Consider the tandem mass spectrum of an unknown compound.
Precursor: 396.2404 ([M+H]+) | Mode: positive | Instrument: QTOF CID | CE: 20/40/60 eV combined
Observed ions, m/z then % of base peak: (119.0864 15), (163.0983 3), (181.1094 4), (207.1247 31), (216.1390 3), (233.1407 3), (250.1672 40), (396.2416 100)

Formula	C22H29N5O2
Smiles	C(=O)(Cc1cccc(CC)c1)N1CCN(c2cc(N3CCOCC3)ncn2)CC1
